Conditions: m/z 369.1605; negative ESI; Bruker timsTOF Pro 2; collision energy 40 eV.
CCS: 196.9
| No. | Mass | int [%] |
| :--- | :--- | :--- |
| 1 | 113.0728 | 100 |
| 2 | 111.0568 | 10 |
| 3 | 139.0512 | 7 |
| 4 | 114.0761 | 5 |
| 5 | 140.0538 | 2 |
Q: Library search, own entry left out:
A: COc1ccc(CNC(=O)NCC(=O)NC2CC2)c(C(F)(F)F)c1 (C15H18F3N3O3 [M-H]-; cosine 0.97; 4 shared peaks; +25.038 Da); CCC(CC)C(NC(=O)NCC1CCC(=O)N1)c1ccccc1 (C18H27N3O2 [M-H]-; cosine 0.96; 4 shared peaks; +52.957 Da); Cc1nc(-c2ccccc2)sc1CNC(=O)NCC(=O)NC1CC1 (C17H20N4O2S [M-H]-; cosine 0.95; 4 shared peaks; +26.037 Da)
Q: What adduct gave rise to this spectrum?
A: [M+HCOO]-
Q: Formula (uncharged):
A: C15H24N4O2S
Q: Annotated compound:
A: 2-({[1-(4-tert-butyl-1,3-thiazol-2-yl)ethyl]carbamoyl}amino)-N-cyclopropylacetamide
Q: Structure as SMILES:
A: CC(NC(=O)NCC(=O)NC1CC1)c1nc(C(C)(C)C)cs1
